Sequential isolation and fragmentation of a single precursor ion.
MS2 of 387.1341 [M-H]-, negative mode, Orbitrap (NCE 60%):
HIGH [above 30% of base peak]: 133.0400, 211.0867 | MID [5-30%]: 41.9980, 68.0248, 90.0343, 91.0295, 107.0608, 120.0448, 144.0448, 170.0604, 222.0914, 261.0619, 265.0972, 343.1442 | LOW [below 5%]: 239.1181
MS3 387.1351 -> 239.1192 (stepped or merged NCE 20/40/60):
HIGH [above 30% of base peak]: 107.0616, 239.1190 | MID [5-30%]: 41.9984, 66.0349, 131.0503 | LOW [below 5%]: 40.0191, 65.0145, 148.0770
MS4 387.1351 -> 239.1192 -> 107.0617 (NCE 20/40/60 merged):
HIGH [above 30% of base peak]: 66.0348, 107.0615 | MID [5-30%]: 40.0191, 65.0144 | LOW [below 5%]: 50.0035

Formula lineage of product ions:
C23H19N2O4- -(C8H4O3)-> C15H15N2O- -(C9H8O)-> C6H7N2-
- What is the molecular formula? C23H20N2O4
- Which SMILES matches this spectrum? O=C(CCc1ccccc1)Nc1cccc(NC(=O)c2ccccc2C(=O)O)c1
